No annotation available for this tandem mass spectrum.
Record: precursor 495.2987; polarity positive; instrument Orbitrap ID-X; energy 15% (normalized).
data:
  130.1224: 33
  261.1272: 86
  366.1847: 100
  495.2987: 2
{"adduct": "[M]+", "formula": "C33H39N2O2+", "smiles": "Cc1ccc(-c2ccc3c(c2)C=C(C(=O)Nc2ccc(C[N+](C)(C)C4CCOCC4)cc2)CCC3)cc1"}
